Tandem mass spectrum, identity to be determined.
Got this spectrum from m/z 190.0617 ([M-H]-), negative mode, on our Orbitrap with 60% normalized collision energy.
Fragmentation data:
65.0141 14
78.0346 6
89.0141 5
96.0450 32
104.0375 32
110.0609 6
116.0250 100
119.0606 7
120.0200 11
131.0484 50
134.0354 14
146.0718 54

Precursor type [M-H]-; M(neutral) = 190.0617 + 1.0073 = 191.0690 Da.
The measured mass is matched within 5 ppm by C9H9N3O2 alone (-2.6 ppm, RDBE 7).
Key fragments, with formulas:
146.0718 C8H8N3-, loss of carbon dioxide (CO2)
134.0354 C6H4N3O-, loss of C3H4O
131.0484 C7H5N3-, loss of C2H3O2
116.0250 C6H2N3-, loss of C3H6O2
The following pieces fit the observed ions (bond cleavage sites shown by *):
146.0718 *c1cc(C)nc2c1cnn2C
Top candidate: 1,6-dimethyl-1H-pyrazolo[3,4-b]pyridine-4-carboxylic acid, C9H9N3O2, SMILES Cc1cc(C(=O)O)c2cnn(C)c2n1
